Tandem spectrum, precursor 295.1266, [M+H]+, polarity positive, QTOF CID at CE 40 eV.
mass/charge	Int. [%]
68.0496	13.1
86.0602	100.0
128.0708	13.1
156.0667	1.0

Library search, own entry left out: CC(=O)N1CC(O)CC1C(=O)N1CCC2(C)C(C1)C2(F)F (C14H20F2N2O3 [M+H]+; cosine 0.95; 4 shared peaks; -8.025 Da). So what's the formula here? C12H17F3N2O3. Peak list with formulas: 128.0708 C6H10NO2+; 86.0602 C4H8NO+; 68.0496 C4H6N+. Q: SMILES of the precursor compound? CC(=O)N1CC(O)CC1C(=O)NC(C1CC1)C(F)(F)F.
